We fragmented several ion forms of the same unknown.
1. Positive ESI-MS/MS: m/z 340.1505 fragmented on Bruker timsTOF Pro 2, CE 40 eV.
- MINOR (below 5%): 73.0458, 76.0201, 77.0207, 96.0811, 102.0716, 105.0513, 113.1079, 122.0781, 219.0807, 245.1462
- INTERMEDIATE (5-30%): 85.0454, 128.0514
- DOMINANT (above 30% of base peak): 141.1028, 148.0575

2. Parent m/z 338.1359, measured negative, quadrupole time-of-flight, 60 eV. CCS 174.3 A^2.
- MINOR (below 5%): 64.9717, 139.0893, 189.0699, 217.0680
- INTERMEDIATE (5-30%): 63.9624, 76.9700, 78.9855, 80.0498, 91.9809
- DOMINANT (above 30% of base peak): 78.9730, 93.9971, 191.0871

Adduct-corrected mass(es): 339.1432 from 340.1505 as [M+H]+, 339.1432 from 338.1359 as [M-H]-.
FORMULA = C13H23F2N3O3S
FRAGMENTS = from the [M-H]- precursor, 93.9971 CH4NO2S-; 91.9809 CH2NO2S-; 78.9855 CH3O2S-; 78.9730 HNO2S-; 63.9624 O2S-
SMILES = CS(=O)(=O)NCC1CCCCN1C(=O)N1CCC(F)(F)CC1
